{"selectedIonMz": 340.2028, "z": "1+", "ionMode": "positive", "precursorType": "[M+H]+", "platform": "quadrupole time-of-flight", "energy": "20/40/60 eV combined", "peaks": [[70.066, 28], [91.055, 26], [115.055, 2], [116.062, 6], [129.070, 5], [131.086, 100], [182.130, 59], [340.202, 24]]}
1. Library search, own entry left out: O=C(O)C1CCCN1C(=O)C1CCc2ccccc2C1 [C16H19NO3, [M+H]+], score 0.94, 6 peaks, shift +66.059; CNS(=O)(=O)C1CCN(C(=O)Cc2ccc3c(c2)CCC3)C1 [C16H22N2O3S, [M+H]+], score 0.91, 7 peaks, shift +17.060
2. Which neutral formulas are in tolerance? C20H25N3O2 (+2.5 ppm), C10H29N9S2 (-9.5 ppm), C18H24F3N3 (+9.7 ppm); 29 CHNOPSFCl formulas within 10 ppm
3. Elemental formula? C20H25N3O2
4. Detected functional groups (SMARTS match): amide; benzene ring; pyrrolidine
5. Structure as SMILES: CC(C)c1nc(C2CCCN2C(=O)C2CCCc3ccccc32)no1
